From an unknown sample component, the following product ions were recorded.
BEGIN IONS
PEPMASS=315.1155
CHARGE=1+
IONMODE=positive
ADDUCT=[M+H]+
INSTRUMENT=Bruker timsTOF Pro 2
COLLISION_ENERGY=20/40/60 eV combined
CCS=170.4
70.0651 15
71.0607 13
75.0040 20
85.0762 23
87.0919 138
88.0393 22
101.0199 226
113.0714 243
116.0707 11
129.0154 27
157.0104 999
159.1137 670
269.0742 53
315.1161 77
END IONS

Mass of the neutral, [M+H]+ basis: 315.1155 - 1.0073 = 314.1082 Da
Of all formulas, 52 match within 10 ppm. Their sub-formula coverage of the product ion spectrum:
C9H22N4O4S2 -0.1 ppm, 90%
C14H16F2N2O4 +1.3 ppm, 100%
C8H20FN6O2PS -2.5 ppm, 87%
No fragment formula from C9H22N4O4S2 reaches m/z 101.0199, yet C14H16F2N2O4 explains it as C5H3F2+.
Fragment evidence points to C14H16F2N2O4; deviation +1.3 ppm, 7 rings plus double bonds.
Identify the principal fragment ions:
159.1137 C7H15N2O2+, loss of C7H2F2O2
157.0104 C7H3F2O2+, loss of C7H14N2O2
113.0714 C5H9N2O+, loss of C9H8F2O3
101.0199 C5H3F2+, loss of C9H14N2O4
87.0919 C4H11N2+, loss of C10H6F2O4
Q: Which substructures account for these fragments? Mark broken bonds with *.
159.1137 *N1CCN(C(=O)OCC)CC1
157.0104 *C(=O)c1c(O)cc(F)cc1F
87.0919 *N1CCN(*)CC1
What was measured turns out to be CCOC(=O)N1CCN(C(=O)c2c(O)cc(F)cc2F)CC1, i.e. C14H16F2N2O4.
